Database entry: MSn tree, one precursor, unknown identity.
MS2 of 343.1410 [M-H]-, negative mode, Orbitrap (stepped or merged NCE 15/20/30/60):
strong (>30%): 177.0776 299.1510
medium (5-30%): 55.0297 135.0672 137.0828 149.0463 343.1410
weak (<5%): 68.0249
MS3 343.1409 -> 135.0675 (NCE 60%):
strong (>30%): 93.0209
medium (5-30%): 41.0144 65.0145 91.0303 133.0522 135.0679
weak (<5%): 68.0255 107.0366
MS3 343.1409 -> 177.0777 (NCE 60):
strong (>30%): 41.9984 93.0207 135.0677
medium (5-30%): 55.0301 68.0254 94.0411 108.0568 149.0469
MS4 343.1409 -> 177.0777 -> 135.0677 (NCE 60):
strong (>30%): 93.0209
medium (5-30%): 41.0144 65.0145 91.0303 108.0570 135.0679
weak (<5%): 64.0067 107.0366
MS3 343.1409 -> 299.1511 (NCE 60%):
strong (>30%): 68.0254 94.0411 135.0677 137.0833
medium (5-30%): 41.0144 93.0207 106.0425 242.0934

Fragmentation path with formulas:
C17H19N4O4- -(C11H12O4)-> C6H7N4-
C17H19N4O4- -(C9H10O3)-> C8H9N4O- -(C2H2O)-> C6H7N4-
C17H19N4O4- -(CO2)-> C16H19N4O2-
Determine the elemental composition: C17H20N4O4
Elucidated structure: COc1cc(C)c(C(=O)N2CCCC2c2nncn2C)cc1C(=O)O
